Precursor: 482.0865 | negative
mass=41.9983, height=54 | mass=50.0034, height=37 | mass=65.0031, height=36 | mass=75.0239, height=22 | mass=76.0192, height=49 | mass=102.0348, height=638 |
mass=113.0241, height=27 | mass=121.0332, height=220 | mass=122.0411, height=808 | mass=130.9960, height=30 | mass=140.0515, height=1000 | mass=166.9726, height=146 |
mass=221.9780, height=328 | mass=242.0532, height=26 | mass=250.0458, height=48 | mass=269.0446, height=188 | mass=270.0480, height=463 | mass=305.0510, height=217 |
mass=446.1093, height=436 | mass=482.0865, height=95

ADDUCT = [M+Cl]-
CANDIDATE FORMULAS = C14H21N7O8S (-0.3 ppm), C22H23ClFN3O2S (-2.8 ppm), C24H27Cl2NOS (-4.3 ppm), C14H18FN7O9 (+4.7 ppm); 137 CHNOPSFCl formulas within 5 ppm
FORMULA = C22H23ClFN3O2S
SMILES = CC(C)(C)c1nc(-c2cccc(Cl)c2)c(CNC(=O)Nc2ccc(CO)c(F)c2)s1
INSTRUMENT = Orbitrap ID-X, MSn scans merged into one pseudo-MS2
COLLISION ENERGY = stepped or merged NCE 20/30/40/60
